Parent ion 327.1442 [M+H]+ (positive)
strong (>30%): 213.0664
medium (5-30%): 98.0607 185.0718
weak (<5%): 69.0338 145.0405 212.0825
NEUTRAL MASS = 326.1379
FORMULA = C17H18N4O3
FRAGMENTS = 213.0664 C12H9N2O2+, 212.0825 C12H10N3O+, 185.0718 C11H9N2O+, 145.0405 C8H5N2O+, 98.0607 C5H8NO+
NAME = 3-(5-cyclopropyl-1,2,4-oxadiazol-3-yl)-N-(1-methyl-2-oxopyrrolidin-3-yl)benzamide
SMILES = CN1CCC(NC(=O)c2cccc(-c3noc(C4CC4)n3)c2)C1=O
INSTRUMENT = Bruker timsTOF Pro 2
COLLISION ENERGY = 40 eV
CCS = 185.2
